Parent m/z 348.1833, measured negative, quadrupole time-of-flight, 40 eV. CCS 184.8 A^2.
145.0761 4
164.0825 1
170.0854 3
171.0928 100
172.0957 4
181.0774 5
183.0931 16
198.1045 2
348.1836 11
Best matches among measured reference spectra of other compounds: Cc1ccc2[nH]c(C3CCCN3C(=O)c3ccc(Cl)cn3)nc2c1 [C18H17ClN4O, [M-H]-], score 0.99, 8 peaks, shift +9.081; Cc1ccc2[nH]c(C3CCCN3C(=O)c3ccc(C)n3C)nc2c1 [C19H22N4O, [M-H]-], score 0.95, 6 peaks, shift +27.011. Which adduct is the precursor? [M-H]-. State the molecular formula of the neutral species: C20H23N5O. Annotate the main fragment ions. 183.0931 C12H11N2-; 181.0774 C12H9N2-; 171.0928 C11H11N2-; 170.0854 C11H10N2-; 145.0761 C9H9N2-. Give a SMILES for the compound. n1ccc(N(C)C)cc1C(=O)N1CCCC1c1nc2cc(C)ccc2[nH]1. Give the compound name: N,N-dimethyl-2-[2-(5-methyl-1H-1,3-benzodiazol-2-yl)pyrrolidine-1-carbonyl]pyridin-4-amine.
